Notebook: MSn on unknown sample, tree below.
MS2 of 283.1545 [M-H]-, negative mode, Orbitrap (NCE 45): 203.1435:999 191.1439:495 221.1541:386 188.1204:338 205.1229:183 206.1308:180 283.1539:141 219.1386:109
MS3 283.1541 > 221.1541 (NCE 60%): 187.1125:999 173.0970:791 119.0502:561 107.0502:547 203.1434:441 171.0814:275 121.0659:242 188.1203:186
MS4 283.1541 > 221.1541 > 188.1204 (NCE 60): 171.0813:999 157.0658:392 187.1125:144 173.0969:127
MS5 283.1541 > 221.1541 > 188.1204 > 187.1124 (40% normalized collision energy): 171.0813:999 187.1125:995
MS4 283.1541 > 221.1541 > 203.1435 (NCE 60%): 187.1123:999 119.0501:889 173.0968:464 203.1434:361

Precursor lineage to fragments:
C15H23O5- -(CH2O3)-> C14H21O2- -(CH5O)-> C13H16O- -(H)-> C13H15O-
C15H23O5- -(CH2O3)-> C14H21O2- -(H2O)-> C14H19O-
Empirical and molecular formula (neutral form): C15H24O5
Putative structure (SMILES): CC1(C)CCCC2(C)C1C(O)C=C(CO)C2(O)C(=O)O
